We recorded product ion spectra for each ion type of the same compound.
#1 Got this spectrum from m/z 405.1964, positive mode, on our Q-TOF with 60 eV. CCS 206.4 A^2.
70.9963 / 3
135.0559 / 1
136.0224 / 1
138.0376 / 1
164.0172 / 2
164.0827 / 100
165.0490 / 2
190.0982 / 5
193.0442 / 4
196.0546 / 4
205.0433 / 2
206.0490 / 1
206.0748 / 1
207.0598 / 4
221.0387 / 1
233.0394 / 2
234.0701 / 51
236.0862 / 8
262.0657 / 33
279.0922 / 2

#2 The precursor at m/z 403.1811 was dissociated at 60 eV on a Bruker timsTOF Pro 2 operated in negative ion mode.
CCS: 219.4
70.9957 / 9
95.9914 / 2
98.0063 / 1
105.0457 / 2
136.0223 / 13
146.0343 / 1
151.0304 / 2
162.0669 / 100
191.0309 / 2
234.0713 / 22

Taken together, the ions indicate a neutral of 404.1891 from 405.1964 as [M+H]+; 404.1884 from 403.1811 as [M-H]-.
Question: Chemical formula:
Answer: C20H28N4O3S
Question: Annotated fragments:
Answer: from the [M-H]- precursor, 234.0713 C11H12N3OS-
Question: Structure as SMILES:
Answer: c1(C)nn(C)c(=O)c(-c2nc(C)c(C(=O)NCC(O)C3CCCCC3)s2)c1C
